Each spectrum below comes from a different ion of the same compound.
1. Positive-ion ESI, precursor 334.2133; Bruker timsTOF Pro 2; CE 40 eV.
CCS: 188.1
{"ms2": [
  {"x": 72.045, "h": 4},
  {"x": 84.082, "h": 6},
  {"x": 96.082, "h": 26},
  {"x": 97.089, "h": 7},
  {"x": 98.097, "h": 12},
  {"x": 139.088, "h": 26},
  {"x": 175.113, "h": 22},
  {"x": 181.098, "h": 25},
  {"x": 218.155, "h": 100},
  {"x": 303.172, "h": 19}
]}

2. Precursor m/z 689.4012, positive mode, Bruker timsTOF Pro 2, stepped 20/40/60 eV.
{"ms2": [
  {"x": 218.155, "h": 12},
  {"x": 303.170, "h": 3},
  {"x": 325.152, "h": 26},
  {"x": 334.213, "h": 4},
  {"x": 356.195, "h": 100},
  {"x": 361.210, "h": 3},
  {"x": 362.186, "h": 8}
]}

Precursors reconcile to 333.2060 from 334.2133 as [M+H]+, 333.2060 from 689.4012 as [2M+Na]+.
FORMULA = C18H27N3O3
FRAGMENTS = from the [M+H]+ precursor, 218.155 C14H20NO+; 181.098 C9H13N2O2+; 175.113 C12H15O+; 139.088 C7H11N2O+; 96.082 C6H10N+
NAME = 1-{3-[4-(2,5-dimethylphenoxy)piperidin-1-yl]propanoyl}-3-methylurea
SMILES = CNC(=O)NC(=O)CCN1CCC(Oc2cc(C)ccc2C)CC1
